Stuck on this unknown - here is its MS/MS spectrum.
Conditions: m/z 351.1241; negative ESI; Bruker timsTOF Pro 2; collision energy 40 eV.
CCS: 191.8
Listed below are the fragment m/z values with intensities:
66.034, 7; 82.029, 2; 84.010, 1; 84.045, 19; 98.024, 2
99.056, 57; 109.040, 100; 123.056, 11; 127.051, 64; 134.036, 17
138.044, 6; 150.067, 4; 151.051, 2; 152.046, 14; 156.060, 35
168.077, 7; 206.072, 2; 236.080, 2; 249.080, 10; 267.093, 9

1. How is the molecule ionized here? [M-H]-
2. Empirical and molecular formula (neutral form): C14H20N6O3S
3. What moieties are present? alcohol; urea; pyrrolidine
4. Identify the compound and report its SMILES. Cc1noc(C2CC(O)CN2C(=O)Nc2nnc(C(C)(C)C)s2)n1
